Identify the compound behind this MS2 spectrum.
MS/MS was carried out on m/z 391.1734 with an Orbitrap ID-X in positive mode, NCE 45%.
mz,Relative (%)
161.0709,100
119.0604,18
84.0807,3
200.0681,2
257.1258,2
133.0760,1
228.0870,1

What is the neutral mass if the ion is [M+H]+? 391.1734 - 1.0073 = 390.1661 Da.
Of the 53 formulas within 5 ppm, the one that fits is C20H21F3N4O (-1.6 ppm, RDBE 11).
Assign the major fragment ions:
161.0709 C9H9N2O+, loss of C11H13F3N2
119.0604 C7H7N2+, loss of C13H15F3N2O
84.0807 C5H10N+, loss of C15H12F3N3O
Here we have Flibanserin, C20H21F3N4O, whose SMILES is O=c1[nH]c2ccccc2n1CCN1CCN(c2cccc(C(F)(F)F)c2)CC1.
